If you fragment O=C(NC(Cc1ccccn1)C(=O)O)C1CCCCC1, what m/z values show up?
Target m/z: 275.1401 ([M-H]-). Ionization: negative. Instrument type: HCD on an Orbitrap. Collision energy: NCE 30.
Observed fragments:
[92.0501, 73] "C6H6N-", [104.0502, 157] "C7H6N-", [126.0920, 326] "C7H12NO-", [148.0400, 999] "C8H6NO2-", [165.0666, 56] "C8H9N2O2-", [275.1404, 76] "C15H19N2O3-"
